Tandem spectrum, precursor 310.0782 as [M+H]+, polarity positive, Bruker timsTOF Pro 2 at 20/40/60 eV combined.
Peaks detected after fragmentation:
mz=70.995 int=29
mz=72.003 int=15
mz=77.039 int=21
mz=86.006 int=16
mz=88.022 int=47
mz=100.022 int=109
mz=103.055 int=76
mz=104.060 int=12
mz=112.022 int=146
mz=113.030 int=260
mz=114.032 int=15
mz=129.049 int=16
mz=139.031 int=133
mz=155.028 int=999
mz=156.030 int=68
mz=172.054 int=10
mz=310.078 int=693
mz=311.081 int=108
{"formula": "C14H16ClN3OS", "groups": "urea; benzene ring; thiazole; aryl chloride", "smiles": "c1(Cl)ccc(C(C)NC(=O)NCc2cnc(C)s2)cc1", "name": "1-[(1S)-1-(4-chlorophenyl)ethyl]-3-[(2-methyl-1,3-thiazol-5-yl)methyl]urea"}
